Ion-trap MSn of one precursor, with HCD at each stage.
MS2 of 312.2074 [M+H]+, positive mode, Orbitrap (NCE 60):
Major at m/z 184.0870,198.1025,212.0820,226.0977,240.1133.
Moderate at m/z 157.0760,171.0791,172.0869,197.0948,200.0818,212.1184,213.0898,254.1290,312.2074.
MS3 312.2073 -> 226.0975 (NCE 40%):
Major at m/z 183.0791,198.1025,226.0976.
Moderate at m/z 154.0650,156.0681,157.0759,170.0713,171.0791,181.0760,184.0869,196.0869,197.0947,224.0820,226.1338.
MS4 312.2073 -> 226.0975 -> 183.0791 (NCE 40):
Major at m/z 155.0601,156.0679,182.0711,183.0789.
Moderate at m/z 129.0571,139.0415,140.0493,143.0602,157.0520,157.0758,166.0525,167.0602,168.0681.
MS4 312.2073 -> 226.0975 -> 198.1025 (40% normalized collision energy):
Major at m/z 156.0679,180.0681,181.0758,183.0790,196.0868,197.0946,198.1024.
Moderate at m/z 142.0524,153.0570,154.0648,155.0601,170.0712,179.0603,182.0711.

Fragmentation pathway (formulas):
C19H26N3O+ -(C6H14)-> C13H12N3O+ -(C2H3O)-> C11H9N3+
C19H26N3O+ -(C6H14)-> C13H12N3O+ -(CO)-> C12H12N3+
1. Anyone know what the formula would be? C19H25N3O
2. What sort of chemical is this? Organoheterocyclic compounds > Pyridines and derivatives > 3-pyridinecarbonitriles
3. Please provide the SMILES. CCCCCc1nc(N)c(C#N)c(-c2ccco2)c1CCCC
